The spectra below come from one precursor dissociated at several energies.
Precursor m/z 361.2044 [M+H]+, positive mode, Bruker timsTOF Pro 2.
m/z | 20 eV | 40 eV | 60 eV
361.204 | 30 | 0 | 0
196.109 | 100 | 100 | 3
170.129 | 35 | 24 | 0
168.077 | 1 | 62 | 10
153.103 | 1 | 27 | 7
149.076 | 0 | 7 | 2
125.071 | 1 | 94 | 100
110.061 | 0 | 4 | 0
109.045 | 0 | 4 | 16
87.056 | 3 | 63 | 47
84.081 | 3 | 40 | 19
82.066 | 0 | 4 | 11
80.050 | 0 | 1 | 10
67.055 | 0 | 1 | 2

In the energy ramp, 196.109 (C9H14N3O2+) starts as the base peak and 125.071 (C6H9N2O+) ends as it.
Q: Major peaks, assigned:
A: 196.109 C9H14N3O2+, 170.129 C8H16N3O+, 168.077 C7H10N3O2+, 153.103 C8H13N2O+, 125.071 C6H9N2O+, 109.045 C7H6F+, 87.056 C3H7N2O+, 84.081 C5H10N+
Q: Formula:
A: C19H25FN4O2
Q: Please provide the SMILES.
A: O=C(NC1CC(c2ccccc2F)C1)N1CCC(N2CCNC2=O)CC1
